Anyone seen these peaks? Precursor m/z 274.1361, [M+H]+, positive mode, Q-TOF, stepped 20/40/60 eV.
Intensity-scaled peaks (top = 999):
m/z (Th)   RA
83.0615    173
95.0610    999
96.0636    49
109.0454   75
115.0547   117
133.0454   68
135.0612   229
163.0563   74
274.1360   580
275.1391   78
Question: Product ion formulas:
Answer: 135.0612 C9H8F+, 115.0547 C9H7+, 83.0615 C4H7N2+
Question: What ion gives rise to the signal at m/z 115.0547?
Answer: C9H7+
Question: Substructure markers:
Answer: 109.0454 = fluorobenzyl
Question: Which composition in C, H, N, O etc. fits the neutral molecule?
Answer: C15H16FN3O
Question: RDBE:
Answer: 9
Question: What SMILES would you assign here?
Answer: Cn1cc(CNC(=O)C2(c3ccc(F)cc3)CC2)cn1
Question: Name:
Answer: 1-(4-fluorophenyl)-N-[(1-methyl-1H-pyrazol-4-yl)methyl]cyclopropane-1-carboxamide
